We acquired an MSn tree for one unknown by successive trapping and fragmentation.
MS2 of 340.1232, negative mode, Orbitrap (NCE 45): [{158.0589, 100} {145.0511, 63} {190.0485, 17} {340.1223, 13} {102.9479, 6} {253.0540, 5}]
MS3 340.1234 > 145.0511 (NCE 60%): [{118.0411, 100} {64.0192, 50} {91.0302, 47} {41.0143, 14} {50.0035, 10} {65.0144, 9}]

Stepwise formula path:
C17H18N5OS- -(C10H13NOS)-> C7H5N4-
1. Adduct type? [M-H]-
2. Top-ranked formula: C17H19N5OS
3. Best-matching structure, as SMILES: c1cnc2ncnc(NCC(c3ccsc3)N3CCOCC3)c2c1
